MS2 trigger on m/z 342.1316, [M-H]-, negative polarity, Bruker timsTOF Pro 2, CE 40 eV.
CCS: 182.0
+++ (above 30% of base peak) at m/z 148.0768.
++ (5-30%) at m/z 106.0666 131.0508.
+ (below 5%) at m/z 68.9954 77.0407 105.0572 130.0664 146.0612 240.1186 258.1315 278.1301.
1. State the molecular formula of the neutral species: C17H20F3NO3
2. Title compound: 4-(2-{[3-(trifluoromethyl)cyclohexyl]carbamoyl}ethyl)benzoic acid
3. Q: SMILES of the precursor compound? O=C(CCc1ccc(C(=O)O)cc1)NC1CCCC(C(F)(F)F)C1
